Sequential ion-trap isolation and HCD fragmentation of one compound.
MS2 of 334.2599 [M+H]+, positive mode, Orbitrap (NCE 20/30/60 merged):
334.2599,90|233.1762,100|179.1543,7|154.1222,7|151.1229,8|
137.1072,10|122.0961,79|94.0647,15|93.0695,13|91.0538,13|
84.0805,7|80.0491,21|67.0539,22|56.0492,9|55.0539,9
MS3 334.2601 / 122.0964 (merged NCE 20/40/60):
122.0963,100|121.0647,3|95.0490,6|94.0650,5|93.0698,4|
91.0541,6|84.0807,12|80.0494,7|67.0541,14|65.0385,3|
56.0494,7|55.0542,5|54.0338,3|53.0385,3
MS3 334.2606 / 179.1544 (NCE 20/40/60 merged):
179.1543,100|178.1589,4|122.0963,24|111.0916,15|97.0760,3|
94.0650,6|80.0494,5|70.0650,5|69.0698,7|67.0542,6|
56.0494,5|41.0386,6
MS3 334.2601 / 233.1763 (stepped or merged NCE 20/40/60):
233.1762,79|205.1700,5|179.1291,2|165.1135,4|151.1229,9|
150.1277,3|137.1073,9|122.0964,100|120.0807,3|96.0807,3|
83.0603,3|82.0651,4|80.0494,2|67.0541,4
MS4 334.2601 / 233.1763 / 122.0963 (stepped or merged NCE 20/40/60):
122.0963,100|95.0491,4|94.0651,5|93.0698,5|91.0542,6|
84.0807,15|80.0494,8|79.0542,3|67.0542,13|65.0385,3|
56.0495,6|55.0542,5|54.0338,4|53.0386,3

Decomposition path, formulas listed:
C18H32N5O+, minus C10H20N4O gives C8H12N+
C18H32N5O+, minus C7H13N3O gives C11H19N2+
C18H32N5O+, minus C5H11NO gives C13H21N4+, minus C5H9N3 gives C8H12N+
{"formula": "C18H31N5O", "smiles": "c1c(CN2CCC(NC3CCOCC3)CC2)nnn1C1CCCC1", "name": "1-[(1-cyclopentyl-1H-1,2,3-triazol-4-yl)methyl]-N-(oxan-4-yl)piperidin-4-amine"}
